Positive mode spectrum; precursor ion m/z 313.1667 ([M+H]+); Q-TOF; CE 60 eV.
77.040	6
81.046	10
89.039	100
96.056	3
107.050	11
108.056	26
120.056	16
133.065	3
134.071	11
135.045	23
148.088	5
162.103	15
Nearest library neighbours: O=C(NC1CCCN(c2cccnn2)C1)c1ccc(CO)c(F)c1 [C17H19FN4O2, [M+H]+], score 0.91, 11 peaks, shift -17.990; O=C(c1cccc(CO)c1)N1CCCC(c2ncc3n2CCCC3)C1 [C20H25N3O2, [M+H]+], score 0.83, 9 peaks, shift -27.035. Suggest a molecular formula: C17H20N4O2. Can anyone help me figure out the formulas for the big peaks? 162.103 C9H12N3+, 135.045 C8H7O2+, 120.056 C6H6N3+, 108.056 C5H6N3+, 89.039 C7H5+. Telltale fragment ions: 77.040 = phenyl. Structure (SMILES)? c1(N2CCCC2CNC(=O)c2cccc(CO)c2)cccnn1.
